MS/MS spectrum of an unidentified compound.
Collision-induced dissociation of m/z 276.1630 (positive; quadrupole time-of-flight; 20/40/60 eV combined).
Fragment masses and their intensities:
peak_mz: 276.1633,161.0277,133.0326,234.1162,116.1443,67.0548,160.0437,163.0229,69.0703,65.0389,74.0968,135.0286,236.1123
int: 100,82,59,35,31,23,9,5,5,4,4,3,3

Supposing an [M+H]+ ion, M works out to 276.1630 - 1.0073 = 275.1557 Da.
Mass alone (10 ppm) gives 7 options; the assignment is C13H25NO3S, error +0.8 ppm, RDBE 2.
Taking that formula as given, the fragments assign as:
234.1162 C10H20NO3S+, loss of propene (C3H6)
161.0277 C6H9O3S+, loss of C7H17N
133.0326 C5H9O2S+, loss of C8H17NO
116.1443 C7H18N+, loss of C6H8O3S
67.0548 C5H7+, loss of C8H19NO3S
Substructure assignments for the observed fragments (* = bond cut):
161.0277 *C(=O)C1CCS(=O)(=O)CC1
133.0326 *C1CCS(=O)(=O)CC1
116.1443 *N(CC(C)C)C(C)C
Spectrum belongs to N-(2-methylpropyl)-1,1-dioxo-N-(propan-2-yl)-1lambda6-thiane-4-carboxamide (C13H25NO3S); structure given as C1CC(C(=O)N(CC(C)C)C(C)C)CCS1(=O)=O.
